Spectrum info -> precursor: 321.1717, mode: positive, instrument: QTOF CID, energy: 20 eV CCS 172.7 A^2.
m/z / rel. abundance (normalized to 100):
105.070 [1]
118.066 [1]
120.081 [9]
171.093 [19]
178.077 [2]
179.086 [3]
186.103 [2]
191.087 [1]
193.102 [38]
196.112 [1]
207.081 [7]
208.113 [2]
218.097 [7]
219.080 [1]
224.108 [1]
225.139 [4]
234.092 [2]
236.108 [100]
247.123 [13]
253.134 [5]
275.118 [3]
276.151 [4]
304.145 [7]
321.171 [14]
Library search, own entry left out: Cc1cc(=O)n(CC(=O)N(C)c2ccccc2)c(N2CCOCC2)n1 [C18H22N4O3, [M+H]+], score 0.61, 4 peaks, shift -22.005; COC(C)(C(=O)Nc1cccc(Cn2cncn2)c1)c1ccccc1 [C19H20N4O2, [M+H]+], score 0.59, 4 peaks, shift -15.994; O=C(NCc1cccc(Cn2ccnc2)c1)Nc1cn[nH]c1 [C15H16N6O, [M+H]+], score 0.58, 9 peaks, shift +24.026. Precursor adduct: [M+H]+. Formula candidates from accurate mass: C19H20N4O (+2.2 ppm), C17H25N2O2P (-2.9 ppm), C19H28S2 (+3.7 ppm), C15H28O5S (-4.1 ppm), C14H20F4N4 (+6.3 ppm); 30 CHNOPSFCl formulas within 10 ppm. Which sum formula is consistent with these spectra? C19H20N4O. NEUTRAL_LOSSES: H3N (ammonia) to 304.145; CH3NO (formamide (or NH3 + CO)) to 276.151. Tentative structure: NCc1cccc(CNC(=O)C(c2ccccc2)n2cccn2)c1.
